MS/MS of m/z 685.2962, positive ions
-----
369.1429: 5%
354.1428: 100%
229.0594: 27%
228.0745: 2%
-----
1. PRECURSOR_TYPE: [2M+Na]+
2. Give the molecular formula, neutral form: C17H21N3O4
3. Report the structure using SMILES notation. Cn1c(=O)n(CC(=O)NC2(C(=O)O)CCCCC2)c2ccccc21
4. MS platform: Bruker timsTOF Pro 2
5. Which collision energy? 40 eV
6. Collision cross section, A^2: 250.5
